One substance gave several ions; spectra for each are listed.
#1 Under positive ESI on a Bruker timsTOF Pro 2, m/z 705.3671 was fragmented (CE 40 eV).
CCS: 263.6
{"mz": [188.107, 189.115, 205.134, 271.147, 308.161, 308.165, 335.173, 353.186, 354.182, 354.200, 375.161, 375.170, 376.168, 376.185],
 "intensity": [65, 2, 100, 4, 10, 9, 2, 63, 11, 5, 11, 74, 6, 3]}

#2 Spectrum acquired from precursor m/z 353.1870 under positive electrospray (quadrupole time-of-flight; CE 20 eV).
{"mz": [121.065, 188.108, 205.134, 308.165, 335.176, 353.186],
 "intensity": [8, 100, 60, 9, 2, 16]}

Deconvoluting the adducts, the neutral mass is 352.1799 from 705.3671 as [2M+H]+, 352.1797 from 353.1870 as [M+H]+.
FORMULA: C21H24N2O3
FRAGMENTS: from the [M+H]+ precursor, 205.134 C12H17N2O+, 188.108 C12H14NO+, 121.065 C8H9O+
SMILES: COc1ccccc1CC(=O)NCc1cccc(NC(=O)C2CCC2)c1
NAME: N-(3-{[2-(2-methoxyphenyl)acetamido]methyl}phenyl)cyclobutanecarboxamide
